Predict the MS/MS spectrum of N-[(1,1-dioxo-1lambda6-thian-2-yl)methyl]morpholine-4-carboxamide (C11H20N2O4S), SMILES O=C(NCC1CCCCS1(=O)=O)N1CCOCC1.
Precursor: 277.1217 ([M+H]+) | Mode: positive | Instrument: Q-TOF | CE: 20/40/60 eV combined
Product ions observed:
strong (>30%): 88.0767 [C4H10NO+] 114.0557 [C5H8NO2+] 277.1225 [C11H21N2O4S+]
medium (5-30%): 70.0297 [C3H4NO+] 190.0542 [C7H12NO3S+]
weak (<5%): 70.0660 [C4H8N+] 81.0709 [C6H9+]
